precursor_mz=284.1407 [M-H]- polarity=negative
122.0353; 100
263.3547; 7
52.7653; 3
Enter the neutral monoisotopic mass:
285.1477
What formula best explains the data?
C16H19N3O2
Rings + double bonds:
9
Inferred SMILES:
O=C(Cc1cccc(O)c1)Nc1cc(C2CCCC2)[nH]n1
MS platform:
Bruker timsTOF Pro 2
Which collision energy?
60 eV
CCS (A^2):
194.9
